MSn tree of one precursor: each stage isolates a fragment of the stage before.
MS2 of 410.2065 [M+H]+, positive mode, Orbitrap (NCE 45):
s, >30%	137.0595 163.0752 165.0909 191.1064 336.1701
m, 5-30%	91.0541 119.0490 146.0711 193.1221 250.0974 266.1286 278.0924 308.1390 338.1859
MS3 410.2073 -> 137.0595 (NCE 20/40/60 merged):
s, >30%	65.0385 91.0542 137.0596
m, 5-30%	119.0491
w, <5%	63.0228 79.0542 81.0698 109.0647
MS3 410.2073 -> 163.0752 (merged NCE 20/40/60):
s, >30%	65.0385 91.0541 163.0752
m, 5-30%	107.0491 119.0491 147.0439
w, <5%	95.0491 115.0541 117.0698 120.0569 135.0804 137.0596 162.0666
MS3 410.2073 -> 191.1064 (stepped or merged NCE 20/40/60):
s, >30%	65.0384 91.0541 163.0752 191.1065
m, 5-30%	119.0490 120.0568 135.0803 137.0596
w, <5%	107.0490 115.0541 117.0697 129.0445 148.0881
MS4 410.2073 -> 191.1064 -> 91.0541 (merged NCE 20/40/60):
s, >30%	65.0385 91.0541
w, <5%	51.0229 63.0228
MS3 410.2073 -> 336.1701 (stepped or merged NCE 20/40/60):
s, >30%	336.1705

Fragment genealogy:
C23H28N3O4+ -(C15H19N3O2)-> C8H9O2+
C23H28N3O4+ -(C13H17N3O2)-> C10H11O2+
C23H28N3O4+ -(C11H13N3O2)-> C12H15O2+ -(C5H8O2)-> C7H7+
C23H28N3O4+ -(C3H6O2)-> C20H22N3O2+
Q: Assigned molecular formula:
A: C23H27N3O4
Q: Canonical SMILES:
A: CCOC(=O)c1nc(NCCc2ccc(OCC)c(OCC)c2)c2ccccc2n1
